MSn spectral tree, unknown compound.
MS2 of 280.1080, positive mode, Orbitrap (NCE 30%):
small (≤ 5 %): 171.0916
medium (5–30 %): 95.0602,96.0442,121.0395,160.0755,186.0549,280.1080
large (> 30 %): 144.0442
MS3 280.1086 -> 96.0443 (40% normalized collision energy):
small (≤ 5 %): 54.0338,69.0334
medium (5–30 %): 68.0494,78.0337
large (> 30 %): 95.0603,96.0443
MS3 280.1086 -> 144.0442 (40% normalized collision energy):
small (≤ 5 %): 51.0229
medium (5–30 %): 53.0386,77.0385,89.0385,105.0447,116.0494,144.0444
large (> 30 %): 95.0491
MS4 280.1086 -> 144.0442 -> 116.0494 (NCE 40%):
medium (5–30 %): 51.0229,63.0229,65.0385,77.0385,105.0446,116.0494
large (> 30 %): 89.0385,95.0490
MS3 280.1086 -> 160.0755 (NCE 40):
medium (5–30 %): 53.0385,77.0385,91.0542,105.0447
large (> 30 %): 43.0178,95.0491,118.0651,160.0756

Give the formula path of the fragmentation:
C16H14N3O2+ -(C7H8N2O)-> C9H6NO+ -(CO)-> C8H6N+
C16H14N3O2+ -(C6H4N2O)-> C10H10NO+
PRECURSOR_TYPE: [M+H]+. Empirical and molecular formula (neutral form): C16H13N3O2. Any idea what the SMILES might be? Cc1onc(-c2ccccc2)c1C(=O)Nc1ccncc1.
